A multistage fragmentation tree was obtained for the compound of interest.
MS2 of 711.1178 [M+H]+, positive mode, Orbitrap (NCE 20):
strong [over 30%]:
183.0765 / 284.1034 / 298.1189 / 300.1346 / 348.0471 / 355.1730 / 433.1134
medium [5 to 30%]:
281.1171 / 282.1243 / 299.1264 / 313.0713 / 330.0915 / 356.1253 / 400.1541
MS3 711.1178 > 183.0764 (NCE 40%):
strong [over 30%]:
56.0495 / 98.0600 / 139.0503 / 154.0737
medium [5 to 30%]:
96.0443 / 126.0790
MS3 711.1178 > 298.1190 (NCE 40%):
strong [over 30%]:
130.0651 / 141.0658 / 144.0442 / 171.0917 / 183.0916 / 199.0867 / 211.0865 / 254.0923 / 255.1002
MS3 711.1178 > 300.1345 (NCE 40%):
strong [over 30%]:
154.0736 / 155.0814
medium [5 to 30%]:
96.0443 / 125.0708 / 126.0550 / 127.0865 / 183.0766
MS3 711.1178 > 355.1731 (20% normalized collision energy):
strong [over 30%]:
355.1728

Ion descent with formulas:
C31H31N6O6S4+ -(C23H20N4O3S4)-> C8H11N2O3+
1. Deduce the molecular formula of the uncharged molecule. C31H30N6O6S4
2. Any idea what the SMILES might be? C1(=O)N(C)C2(CO)SSC13CC1(n4cc(CC56SSC(CO)(C(=O)N5C)N(C)C6=O)c5ccccc54)c4ccccc4NC1N3C2=O
3. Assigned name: Chetomin
